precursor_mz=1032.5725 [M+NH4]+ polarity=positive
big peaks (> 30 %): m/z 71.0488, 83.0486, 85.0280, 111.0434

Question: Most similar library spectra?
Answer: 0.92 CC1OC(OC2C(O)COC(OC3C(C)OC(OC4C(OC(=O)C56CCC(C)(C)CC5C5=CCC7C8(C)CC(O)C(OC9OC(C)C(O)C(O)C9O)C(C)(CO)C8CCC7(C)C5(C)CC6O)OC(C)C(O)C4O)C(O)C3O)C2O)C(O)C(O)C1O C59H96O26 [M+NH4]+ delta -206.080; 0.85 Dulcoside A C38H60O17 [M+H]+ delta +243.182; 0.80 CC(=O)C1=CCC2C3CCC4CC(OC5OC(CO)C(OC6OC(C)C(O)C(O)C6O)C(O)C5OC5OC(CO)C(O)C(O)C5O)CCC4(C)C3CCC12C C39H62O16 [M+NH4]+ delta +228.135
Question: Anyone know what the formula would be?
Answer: C51H82O20
Question: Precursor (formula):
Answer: C51H86NO20+
Question: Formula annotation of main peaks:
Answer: 85.0280 C4H5O2+; 83.0486 C5H7O+; 71.0488 C4H7O+
Question: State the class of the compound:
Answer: Steroids and steroid derivatives
Question: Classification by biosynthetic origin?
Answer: Terpenoids; Steroids; Spirostane steroids
Question: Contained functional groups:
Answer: alcohol, glycoside, steroid-type tetracycle
Question: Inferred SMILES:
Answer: CC1CCC2(OC1)OC1CC3C4CC=C5CC(OC6OC(CO)C(OC7OC(C)C(OC8OC(C)C(O)C(O)C8O)C(O)C7O)C(O)C6OC6OC(C)C(O)C(O)C6O)CCC5(C)C4CCC3(C)C1C2C
Question: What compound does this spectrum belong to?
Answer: Formosanin C
Question: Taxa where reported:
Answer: Paris polyphylla, Trachycarpus wagnerianus, Trachycarpus fortunei, Dioscorea japonica and others
Question: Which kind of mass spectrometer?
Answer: Orbitrap ID-X
Question: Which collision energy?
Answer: 60% (normalized)
